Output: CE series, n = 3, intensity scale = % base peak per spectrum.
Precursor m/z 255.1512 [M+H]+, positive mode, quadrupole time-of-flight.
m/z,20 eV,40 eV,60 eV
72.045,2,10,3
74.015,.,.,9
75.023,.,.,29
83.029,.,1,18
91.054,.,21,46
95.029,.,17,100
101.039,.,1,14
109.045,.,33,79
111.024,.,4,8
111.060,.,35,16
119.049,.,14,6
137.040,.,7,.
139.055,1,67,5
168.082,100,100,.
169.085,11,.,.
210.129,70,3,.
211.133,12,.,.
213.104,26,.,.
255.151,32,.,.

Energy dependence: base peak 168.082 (C9H11FNO+) at low CE -> 95.029 (C6H4F+) at high CE.
1. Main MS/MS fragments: 213.104 C10H14FN2O2+, 210.129 C12H17FNO+, 168.082 C9H11FNO+, 139.055 C8H8FO+, 119.049 C8H7O+, 111.060 C7H8F+, 109.045 C7H6F+, 101.039 C8H5+
2. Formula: C13H19FN2O2
3. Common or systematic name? 2-{[2-(4-fluorophenoxy)ethyl](propan-2-yl)amino}acetamide
4. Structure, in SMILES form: NC(=O)CN(CCOc1ccc(F)cc1)C(C)C
